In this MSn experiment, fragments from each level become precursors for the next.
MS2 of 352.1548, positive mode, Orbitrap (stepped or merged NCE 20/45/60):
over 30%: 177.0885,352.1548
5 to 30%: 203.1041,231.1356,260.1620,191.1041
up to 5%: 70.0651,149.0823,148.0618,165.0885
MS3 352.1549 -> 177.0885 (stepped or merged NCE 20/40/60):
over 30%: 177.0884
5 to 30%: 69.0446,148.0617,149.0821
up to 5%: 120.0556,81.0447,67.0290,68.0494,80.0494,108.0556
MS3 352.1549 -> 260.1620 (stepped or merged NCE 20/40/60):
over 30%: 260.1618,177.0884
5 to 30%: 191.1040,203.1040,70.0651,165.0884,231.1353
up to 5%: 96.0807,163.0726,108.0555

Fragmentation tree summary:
C14H22N7O2S+ -(C7H13NO2S)-> C7H9N6+
C14H22N7O2S+ -(C2H4O2S)-> C12H18N7+
So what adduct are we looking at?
[M+H]+
Give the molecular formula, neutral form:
C14H21N7O2S
Please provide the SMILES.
Cn1c(-c2ccn[nH]2)nnc1N1CCC(N2CCCS2(=O)=O)CC1
